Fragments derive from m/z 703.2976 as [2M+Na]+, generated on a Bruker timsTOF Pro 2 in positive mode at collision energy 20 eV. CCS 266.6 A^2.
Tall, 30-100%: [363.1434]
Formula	C18H20N4O3
